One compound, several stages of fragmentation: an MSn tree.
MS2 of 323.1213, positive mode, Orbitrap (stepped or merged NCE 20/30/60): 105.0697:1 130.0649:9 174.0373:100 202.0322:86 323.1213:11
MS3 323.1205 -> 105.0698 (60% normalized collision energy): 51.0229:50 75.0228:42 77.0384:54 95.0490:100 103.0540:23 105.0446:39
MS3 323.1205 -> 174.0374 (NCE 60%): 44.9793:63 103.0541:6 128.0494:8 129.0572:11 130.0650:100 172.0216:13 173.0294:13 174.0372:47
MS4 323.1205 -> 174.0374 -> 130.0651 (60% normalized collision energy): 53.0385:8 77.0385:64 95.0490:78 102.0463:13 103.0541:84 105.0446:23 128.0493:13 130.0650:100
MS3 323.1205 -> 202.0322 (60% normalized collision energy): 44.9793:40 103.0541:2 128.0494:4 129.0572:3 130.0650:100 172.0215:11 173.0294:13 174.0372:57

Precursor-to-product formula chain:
C19H19N2OS+ -(C11H10N2OS)-> C8H9+
C19H19N2OS+ -(C9H11NO)-> C10H8NS+ -(CS)-> C9H8N+
C19H19N2OS+ -(C8H11N)-> C11H8NOS+
What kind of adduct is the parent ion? [M+H]+. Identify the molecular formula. C19H18N2OS. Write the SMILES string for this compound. N(C(=O)CSc1cccc2cccnc12)c1c(C)cccc1C.
